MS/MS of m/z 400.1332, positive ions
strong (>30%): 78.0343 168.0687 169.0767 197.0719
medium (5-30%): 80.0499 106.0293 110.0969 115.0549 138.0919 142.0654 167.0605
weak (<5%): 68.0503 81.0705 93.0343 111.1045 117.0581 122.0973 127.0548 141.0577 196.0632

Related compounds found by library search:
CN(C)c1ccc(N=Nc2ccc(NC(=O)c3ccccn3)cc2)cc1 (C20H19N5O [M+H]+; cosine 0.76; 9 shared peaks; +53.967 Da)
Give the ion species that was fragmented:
[M+H]+
Neutral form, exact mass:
399.1253
Which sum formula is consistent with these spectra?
C20H21N3O4S
What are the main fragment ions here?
197.0719 C12H9N2O+, 169.0767 C11H9N2+, 167.0605 C11H7N2+, 138.0919 C8H12NO+, 110.0969 C7H12N+, 106.0293 C6H4NO+, 80.0499 C5H6N+, 78.0343 C5H4N+
Fragment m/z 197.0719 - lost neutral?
C8H13NO3S
Assigned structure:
O=C(Nc1ccc(S(=O)(=O)N2CC3CC4CC3C2C4O)cc1)c1ccccn1
MS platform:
Bruker timsTOF Pro 2
CE:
60 eV
CCS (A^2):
195.4
